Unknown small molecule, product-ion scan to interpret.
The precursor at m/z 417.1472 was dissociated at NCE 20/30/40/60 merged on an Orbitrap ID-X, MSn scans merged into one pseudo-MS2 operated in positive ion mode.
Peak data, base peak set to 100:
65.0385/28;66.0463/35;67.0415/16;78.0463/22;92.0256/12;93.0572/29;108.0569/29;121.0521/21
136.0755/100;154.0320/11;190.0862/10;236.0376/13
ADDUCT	[M+H]+
NEUTRAL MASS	416.1406
PRECURSOR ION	C21H25N2O5S+
FORMULA	C21H24N2O5S
RDBE	11
GROUPS	ester; amide; lactam; methoxy; benzene ring; thiophene
SMILES	CCOC(=O)c1cc(CC)sc1NC(=O)C1CC(=O)N(c2ccc(OC)cc2)C1
